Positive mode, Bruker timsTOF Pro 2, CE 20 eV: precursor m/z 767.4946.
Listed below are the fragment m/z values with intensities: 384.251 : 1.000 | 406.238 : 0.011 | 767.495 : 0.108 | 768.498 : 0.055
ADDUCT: [2M+H]+
NEUTRAL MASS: 383.2434
FORMULA: C20H29N7O
FRAGMENTS: 384.251 C20H30N7O+
